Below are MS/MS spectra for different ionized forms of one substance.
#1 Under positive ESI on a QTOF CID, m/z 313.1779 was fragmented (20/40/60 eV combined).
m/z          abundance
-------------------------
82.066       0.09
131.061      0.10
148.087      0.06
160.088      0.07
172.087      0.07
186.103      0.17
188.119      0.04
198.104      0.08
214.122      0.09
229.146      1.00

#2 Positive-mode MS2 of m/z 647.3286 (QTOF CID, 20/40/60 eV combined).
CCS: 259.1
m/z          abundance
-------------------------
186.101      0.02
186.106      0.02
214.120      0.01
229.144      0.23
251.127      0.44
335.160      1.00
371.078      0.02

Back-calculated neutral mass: 312.1706 from 313.1779 as [M+H]+; 312.1697 from 647.3286 as [2M+Na]+.
{"formula": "C16H20N6O", "fragments": "from the [2M+Na]+ precursor, 335.160 C16H20N6NaO+; 251.127 C13H16N4Na+; 229.144 C13H17N4+", "smiles": "Cc1cc(C)c(C#N)c(N2CCN(C)C(c3nc(C)no3)C2)n1"}
